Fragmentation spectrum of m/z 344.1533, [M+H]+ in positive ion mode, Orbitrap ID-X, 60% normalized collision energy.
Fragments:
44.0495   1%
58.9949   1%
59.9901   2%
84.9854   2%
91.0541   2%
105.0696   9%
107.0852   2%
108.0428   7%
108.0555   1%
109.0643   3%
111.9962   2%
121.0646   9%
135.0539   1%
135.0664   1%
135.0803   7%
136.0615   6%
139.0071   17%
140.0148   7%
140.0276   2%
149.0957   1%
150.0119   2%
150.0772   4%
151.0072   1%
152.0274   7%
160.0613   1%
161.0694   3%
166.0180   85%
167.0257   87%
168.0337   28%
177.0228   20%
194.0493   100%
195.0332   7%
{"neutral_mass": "343.1467", "precursor_ion": "C17H22N5OS+", "fragments": "194.0493 C7H8N5S+; 167.0257 C5H5N5S+; 166.0180 C5H4N5S+", "formula": "C17H21N5OS", "rdbe": "10", "smiles": "Cc1ccc(C(C)C)c(OCCSc2nc3ncnc(N)c3[nH]2)c1"}
